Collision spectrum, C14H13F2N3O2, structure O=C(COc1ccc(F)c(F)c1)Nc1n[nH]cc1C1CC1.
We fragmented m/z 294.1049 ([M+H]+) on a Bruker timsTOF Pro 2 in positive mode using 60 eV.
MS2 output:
78.034 (41) "C5H4N+";
80.050 (84);
92.050 (32) "C6H6N+";
95.030 (25);
95.061 (92) "C5H7N2+";
96.056 (47) "C4H6N3+";
105.045 (100) "C6H5N2+";
107.061 (71) "C6H7N2+";
109.076 (36) "C6H9N2+";
113.020 (80) "C6H3F2+";
122.072 (96) "C6H8N3+";
150.067 (31)
Ion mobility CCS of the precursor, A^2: 168.5
